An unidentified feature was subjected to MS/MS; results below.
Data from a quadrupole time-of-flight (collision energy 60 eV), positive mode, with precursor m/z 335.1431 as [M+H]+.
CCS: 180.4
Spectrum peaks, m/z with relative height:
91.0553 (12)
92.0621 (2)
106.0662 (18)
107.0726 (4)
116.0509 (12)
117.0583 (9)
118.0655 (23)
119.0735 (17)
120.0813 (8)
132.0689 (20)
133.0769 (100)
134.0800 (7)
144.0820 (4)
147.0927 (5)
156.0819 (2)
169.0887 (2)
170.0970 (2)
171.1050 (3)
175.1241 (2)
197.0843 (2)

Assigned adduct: [M+H]+. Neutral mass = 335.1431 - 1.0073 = 334.1358 Da.
Of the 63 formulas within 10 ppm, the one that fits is C17H22N2O3S (+2.1 ppm, RDBE 8).
Peak-by-peak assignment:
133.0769 C8H9N2+, loss of C9H14O3S
132.0689 C8H8N2+, loss of C9H15O3S
119.0735 C8H9N+, loss of C9H14NO3S
118.0655 C8H8N+, loss of C9H15NO3S
116.0509 C8H6N+, loss of C9H17NO3S
106.0662 C7H8N+, loss of C10H15NO3S
91.0553 C7H7+, loss of C10H16N2O3S; benzyl/tropylium
Result: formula C17H22N2O3S, SMILES Cc1cc(S(=O)(=O)Nc2cccc3c2CN(CCC)C3)c(C)o1
